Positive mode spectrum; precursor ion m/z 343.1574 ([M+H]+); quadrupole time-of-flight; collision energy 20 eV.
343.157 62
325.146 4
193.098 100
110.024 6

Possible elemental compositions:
C16H24FN2O3P (-2.1 ppm), C18H19FN4O2 (+2.7 ppm), C10H23FN6O4S (+4.6 ppm), C13H20ClFN8 (+5.2 ppm); 56 CHNOPSFCl formulas within 10 ppm
Identify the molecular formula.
C18H19FN4O2
Which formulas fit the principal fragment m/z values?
325.146 C18H18FN4O+; 193.098 C10H13N2O2+
Neutral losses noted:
H2O (water) to 325.146
Report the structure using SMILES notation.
N(Cc1ccc(C#N)cc1F)C(=O)c1c(C)nc(C(C)(C)C)[nH]c1=O
What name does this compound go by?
2-tert-butyl-N-[(4-cyano-2-fluorophenyl)methyl]-4-methyl-6-oxo-1,6-dihydropyrimidine-5-carboxamide
